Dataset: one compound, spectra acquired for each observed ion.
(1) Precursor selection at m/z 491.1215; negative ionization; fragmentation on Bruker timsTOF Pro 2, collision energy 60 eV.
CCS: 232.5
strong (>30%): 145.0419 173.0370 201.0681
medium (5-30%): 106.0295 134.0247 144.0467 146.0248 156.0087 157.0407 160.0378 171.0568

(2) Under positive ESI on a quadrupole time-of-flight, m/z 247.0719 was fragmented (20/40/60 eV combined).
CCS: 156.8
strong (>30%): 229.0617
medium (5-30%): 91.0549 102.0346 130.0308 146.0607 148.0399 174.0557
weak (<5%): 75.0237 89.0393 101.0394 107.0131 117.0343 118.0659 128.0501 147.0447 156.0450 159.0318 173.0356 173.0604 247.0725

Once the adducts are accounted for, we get 246.0644 from 491.1215 as [2M-H]-; 246.0646 from 247.0719 as [M+H]+.
{"formula": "C12H10N2O4", "fragments": "from the [2M-H]- precursor, 201.0681 C11H9N2O2-, 173.0370 C9H5N2O2-, 171.0568 C10H7N2O-, 156.0087 C9H2NO2-, 145.0419 C8H5N2O-", "smiles": "O=C(O)c1cc(-c2ccc3c(c2)OCCO3)[nH]n1"}
